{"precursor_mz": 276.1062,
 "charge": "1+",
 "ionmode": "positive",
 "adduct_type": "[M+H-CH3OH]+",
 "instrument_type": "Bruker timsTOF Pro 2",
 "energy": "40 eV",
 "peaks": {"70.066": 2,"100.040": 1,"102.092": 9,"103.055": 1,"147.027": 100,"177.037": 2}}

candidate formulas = C14H15F2N5O (+2.2 ppm), C16H21NO3S (+3.0 ppm), C11H22ClN5OS (+5.8 ppm), C9H18FN7O2S (+8.0 ppm); 30 CHNOPSFCl formulas within 10 ppm
formula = C16H21NO3S
precursor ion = C15H18NO2S+
fragments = 147.027 C9H7S+, 102.092 C5H12NO+
rdbe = 7
smiles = CCN(CC(OC)OC)C(=O)Cc1csc2ccccc12
